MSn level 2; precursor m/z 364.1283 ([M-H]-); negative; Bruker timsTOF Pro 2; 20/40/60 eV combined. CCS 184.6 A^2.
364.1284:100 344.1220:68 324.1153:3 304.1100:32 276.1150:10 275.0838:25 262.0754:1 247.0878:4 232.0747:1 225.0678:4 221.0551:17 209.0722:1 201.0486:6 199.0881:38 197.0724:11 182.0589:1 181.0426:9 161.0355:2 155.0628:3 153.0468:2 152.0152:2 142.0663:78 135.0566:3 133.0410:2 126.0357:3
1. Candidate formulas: C18H18F3N3O2 (+1.3 ppm), C21H20FN3S (-1.7 ppm), C16H15N9O2 (+1.9 ppm), C8H22ClF2N9OS (+8.5 ppm), C9H22ClF2N7O4 (-9.3 ppm); 89 CHNOPSFCl formulas within 10 ppm
2. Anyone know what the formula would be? C18H18F3N3O2
3. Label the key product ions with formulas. 344.1220 C18H16F2N3O2-, 199.0881 C12H11N2O-, 142.0663 C10H8N-
4. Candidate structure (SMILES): O=C(CNC(=O)C1CNCC1C(F)(F)F)Nc1cccc2ccccc12
5. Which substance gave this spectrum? rac-N-(naphthalen-1-yl)-2-{[(3R,4R)-4-(trifluoromethyl)pyrrolidin-3-yl]formamido}acetamide
